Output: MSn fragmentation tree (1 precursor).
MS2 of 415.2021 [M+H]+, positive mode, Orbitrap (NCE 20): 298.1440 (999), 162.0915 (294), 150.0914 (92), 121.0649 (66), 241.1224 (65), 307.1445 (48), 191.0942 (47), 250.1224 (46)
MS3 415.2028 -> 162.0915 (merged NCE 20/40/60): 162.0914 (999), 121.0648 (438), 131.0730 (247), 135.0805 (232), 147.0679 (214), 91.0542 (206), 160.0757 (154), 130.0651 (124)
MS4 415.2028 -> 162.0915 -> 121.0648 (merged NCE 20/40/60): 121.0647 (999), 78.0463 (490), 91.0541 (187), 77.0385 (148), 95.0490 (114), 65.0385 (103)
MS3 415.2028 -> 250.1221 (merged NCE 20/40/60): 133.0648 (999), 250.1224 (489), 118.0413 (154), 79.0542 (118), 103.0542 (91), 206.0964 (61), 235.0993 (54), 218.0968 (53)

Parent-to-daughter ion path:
C26H27N2O3+ -(C16H15NO2)-> C10H12NO+ -(C2H3N)-> C8H9O+
C26H27N2O3+ -(C9H11NO2)-> C17H16NO+
{"formula": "C26H26N2O3", "smiles": "c1[nH]c2ccccc2c1C(CNC(=O)COc1ccccc1C)c1ccc(OC)cc1"}
